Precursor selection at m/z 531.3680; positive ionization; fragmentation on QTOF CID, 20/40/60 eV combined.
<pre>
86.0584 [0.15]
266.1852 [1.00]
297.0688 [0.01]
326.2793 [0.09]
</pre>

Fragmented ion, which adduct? [2M+H]+
Molecular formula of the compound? C14H23N3O2
Molecular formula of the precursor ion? C28H47N6O4+
Structural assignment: O=C1CCC(NC(=O)C2CC2)C(C2CCNCC2)N1
